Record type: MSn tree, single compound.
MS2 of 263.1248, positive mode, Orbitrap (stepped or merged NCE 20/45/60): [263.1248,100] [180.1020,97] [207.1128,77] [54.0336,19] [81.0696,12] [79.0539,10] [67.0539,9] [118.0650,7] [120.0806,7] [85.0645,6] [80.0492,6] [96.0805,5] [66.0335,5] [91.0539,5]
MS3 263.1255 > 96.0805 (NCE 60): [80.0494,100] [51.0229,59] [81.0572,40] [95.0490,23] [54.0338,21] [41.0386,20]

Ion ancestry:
C11H15N6O2+ -(C5H5N5O2)-> C6H10N+
Question: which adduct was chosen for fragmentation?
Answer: [M+H]+
Question: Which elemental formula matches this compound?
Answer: C11H14N6O2
Question: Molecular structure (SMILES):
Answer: O=C(O)CC1CCCN(c2ccc3nnnn3n2)C1
